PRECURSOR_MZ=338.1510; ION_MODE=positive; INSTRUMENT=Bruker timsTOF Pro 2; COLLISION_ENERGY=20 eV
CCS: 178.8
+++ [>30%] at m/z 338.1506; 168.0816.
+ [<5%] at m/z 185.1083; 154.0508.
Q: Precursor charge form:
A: [M+H]+
Q: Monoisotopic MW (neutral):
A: 337.1426
Q: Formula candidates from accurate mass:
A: C11H21ClFN7O2 (+2.4 ppm), C19H19N3O3 (+3.2 ppm), C9H23N9OS2 (-8.8 ppm); 48 CHNOPSFCl formulas within 10 ppm
Q: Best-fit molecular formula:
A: C19H19N3O3
Q: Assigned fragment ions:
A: 168.0816 C12H10N+
Q: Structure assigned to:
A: 3-(2,5-dioxopyrrolidin-1-yl)-N-[phenyl(pyridin-2-yl)methyl]propanamide
Q: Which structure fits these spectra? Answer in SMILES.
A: O=C(CCN1C(=O)CCC1=O)NC(c1ccccc1)c1ccccn1
